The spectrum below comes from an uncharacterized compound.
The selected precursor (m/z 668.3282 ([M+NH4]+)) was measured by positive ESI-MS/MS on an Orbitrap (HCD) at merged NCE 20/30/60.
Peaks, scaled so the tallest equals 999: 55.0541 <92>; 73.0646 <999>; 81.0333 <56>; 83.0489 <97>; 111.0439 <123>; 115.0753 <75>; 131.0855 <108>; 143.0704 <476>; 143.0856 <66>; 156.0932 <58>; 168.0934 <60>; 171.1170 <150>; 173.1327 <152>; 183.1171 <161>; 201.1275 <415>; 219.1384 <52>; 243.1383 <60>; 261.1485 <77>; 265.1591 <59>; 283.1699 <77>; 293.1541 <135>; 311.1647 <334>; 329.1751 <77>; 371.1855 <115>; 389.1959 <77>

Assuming [M+NH4]+, what neutral mass results? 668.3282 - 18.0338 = 650.2944 Da.
5 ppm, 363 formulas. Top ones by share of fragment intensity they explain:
C29H43ClN8O7 +0.1 ppm, 100%
C35H40F6N2O3 +0.1 ppm, 100%
C34H50O8S2 -0.5 ppm, 100%
C33H46O13 +0.8 ppm, 100%
Fragment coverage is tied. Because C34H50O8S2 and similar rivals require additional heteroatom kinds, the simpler C33H46O13 is chosen (+0.8 ppm; RDBE 11).
Fragment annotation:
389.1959 C22H29O6+, loss of C11H21NO7
371.1855 C22H27O5+, loss of C11H23NO8
329.1751 C20H25O4+, loss of C13H25NO9
143.0704 C7H11O3+, loss of C26H39NO10
131.0855 C10H11+, loss of C23H39NO13
111.0439 C6H7O2+, loss of C27H43NO11
83.0489 C5H7O+, loss of C28H43NO12
73.0646 C4H9O+, loss of C29H41NO12
55.0541 C4H7+, loss of C29H43NO13
So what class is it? Organic acids and derivatives > Carboxylic acids and derivatives > Pentacarboxylic acids and derivatives
Organisms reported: Volkameria inermis
Taken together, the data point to Clerodendrin b acetate (C33H46O13; CCC(C)(OC(C)=O)C(=O)OC1C(OC(C)=O)CC2C(C)(C3CC4C=COC4O3)C(C)CC(OC(C)=O)C2(COC(C)=O)C12CO2).
